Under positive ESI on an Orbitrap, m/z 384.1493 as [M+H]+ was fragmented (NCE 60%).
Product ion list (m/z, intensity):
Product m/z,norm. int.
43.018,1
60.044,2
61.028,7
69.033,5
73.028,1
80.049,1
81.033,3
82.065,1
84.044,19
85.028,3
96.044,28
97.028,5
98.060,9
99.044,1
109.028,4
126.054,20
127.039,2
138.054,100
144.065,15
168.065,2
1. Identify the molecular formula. C14H25NO11
2. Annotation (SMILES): CC(=O)NC1C(O)OC(CO)C(OC2OC(CO)C(O)C(O)C2O)C1O
3. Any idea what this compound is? N-acetyllactosamine
